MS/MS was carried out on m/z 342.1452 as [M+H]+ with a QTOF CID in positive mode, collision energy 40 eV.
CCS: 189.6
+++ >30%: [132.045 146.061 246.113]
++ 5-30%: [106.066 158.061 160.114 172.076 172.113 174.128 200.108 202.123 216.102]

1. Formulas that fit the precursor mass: C9H21FN7O4P (+0.8 ppm), C18H19N3O4 (+1.1 ppm), C12H25Cl2N5O2 (-1.8 ppm), C10H24ClN7O2S (-6.3 ppm), C13H25F2N3OS2 (-8.2 ppm); 56 CHNOPSFCl formulas within 10 ppm
2. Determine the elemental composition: C18H19N3O4
3. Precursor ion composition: C18H20N3O4+
4. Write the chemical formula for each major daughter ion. 246.113 C14H16NO3+; 146.061 C9H8NO+; 132.045 C8H6NO+
5. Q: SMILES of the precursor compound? CC1(C)CC1(C(=O)O)C(=O)Nc1cccc(Cn2cccnc2=O)c1
